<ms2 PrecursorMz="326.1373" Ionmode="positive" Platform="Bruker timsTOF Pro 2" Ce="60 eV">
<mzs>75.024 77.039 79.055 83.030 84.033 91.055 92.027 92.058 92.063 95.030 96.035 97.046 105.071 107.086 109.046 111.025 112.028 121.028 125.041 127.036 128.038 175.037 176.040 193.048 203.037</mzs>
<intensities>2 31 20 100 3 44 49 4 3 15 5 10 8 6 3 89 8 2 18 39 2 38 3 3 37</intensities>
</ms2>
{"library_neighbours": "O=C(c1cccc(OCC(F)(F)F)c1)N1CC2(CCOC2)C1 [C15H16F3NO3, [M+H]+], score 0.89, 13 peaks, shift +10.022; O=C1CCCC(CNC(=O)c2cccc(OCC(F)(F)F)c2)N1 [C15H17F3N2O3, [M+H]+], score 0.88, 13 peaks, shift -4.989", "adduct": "[M+H-H2O]+", "candidate_formulas": "C14H22ClN5O3 (-1.5 ppm), C17H20F3NO3 (+3.1 ppm), C17H23F2NO2S (-3.4 ppm), C13H19F2N7S (+4.4 ppm), C10H17F4N7O2 (+7.6 ppm); 54 CHNOPSFCl formulas within 10 ppm", "formula": "C17H20F3NO3", "fragments": "175.037 C8H6F3O+, 83.030 C2H5F2O+", "smiles": "O=C(NCC1(C2(O)CCC2)CC1)c1cccc(OCC(F)(F)F)c1"}
